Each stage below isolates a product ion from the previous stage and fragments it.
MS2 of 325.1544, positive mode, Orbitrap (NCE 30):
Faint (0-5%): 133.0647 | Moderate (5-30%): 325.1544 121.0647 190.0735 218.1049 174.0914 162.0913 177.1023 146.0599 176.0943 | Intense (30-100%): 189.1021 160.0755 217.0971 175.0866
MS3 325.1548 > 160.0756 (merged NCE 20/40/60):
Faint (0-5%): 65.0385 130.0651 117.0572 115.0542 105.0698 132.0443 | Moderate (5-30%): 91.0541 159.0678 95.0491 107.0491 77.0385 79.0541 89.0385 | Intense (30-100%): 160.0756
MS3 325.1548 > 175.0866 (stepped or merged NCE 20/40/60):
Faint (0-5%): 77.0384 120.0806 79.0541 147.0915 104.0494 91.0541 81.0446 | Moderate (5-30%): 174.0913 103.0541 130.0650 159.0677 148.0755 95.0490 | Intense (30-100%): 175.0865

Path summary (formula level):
C19H21N2O3+ -(C9H11NO2)-> C10H10NO+
C19H21N2O3+ -(C9H10O2)-> C10H11N2O+
Which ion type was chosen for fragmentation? [M+H]+. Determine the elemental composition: C19H20N2O3. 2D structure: Cc1ccc(OCC(=O)NN=C2CCOc3c(C)cccc32)cc1.
